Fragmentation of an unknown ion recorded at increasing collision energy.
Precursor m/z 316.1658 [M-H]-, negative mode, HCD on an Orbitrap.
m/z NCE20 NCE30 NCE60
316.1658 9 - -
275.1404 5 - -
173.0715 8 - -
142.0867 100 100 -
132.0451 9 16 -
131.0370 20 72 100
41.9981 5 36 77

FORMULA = C17H23N3O3
SMILES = Cc1noc(-c2ccccc2)c1NC(=O)NC(C)(C)C(C)(C)O
